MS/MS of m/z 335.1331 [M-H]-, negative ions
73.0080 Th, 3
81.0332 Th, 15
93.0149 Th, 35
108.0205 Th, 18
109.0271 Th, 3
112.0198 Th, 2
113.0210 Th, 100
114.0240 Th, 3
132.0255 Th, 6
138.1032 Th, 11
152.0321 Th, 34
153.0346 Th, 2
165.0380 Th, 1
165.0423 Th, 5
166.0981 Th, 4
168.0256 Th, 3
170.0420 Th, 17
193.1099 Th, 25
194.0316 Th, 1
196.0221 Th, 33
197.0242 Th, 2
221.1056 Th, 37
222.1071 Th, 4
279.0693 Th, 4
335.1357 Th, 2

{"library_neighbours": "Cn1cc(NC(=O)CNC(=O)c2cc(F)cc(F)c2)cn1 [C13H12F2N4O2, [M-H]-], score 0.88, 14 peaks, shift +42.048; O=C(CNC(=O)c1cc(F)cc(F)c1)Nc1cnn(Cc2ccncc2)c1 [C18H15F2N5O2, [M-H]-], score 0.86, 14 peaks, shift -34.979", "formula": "C16H18F2N4O2", "precursor_ion": "C16H17F2N4O2-", "smiles": "CC(C)(C)n1cc(NC(=O)CNC(=O)c2cc(F)cc(F)c2)cn1", "instrument": "Bruker timsTOF Pro 2", "collision_energy": "40 eV", "ccs": "186.3"}
